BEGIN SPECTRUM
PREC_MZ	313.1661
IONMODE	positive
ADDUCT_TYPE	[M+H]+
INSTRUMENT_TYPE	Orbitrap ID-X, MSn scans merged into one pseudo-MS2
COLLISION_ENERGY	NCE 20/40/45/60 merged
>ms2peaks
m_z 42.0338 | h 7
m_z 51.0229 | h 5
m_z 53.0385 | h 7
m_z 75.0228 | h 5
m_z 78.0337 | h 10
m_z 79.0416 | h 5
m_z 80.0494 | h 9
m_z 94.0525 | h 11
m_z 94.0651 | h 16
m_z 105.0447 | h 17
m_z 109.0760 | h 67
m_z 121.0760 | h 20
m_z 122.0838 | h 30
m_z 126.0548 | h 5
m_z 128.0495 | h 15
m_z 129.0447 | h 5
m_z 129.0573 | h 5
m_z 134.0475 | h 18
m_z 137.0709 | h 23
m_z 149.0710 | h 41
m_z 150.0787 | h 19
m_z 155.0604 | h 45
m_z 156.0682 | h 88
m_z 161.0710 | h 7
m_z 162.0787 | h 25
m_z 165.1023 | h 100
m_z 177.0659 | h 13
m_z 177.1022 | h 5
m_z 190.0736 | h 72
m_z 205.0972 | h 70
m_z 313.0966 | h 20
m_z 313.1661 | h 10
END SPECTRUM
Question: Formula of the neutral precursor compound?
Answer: C17H20N4O2
Question: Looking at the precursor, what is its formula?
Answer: C17H21N4O2+
Question: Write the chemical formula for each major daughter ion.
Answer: 205.0972 C11H13N2O2+, 190.0736 C10H10N2O2+, 165.1023 C9H13N2O+, 156.0682 C10H8N2+, 109.0760 C6H9N2+
Question: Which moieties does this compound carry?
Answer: amide, methoxy, pyridine, pyrazole
Question: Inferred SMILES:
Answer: COc1cnc2c(c1)CCCN2C(=O)C1CC1c1ccnn1C
